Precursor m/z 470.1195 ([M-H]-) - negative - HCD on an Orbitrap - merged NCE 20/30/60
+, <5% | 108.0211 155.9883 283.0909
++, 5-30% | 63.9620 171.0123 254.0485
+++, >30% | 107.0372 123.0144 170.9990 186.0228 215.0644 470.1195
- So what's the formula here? C23H25N3O4S2
- Putative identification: BI-6C9
- Translate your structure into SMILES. COc1ccc(S(=O)(=O)NCCCC(=O)Nc2ccc(Sc3ccc(N)cc3)cc2)cc1
